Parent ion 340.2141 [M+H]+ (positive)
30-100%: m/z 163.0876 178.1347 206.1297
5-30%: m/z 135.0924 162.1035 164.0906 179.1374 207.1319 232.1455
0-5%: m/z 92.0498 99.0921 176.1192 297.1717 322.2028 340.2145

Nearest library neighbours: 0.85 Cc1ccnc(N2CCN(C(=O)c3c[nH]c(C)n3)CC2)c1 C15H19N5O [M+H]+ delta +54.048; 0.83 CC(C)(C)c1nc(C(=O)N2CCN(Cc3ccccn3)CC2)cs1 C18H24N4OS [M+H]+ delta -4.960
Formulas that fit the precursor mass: C11H27ClFN9 (+1.8 ppm), C19H25N5O (+2.7 ppm), C18H30ClN3O (-2.7 ppm); 21 CHNOPSFCl formulas within 10 ppm
State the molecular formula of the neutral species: C19H25N5O
Label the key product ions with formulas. 297.1717 C17H21N4O+, 232.1455 C13H18N3O+, 206.1297 C11H16N3O+, 178.1347 C10H16N3+, 163.0876 C9H11N2O+, 162.1035 C9H12N3+, 135.0924 C8H11N2+, 99.0921 C5H11N2+
Please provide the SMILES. CC1CCc2n[nH]c(C(=O)N3CCN(Cc4ccccn4)CC3)c2C1
MS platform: Bruker timsTOF Pro 2
Which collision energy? 40 eV
Collision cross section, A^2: 190.3
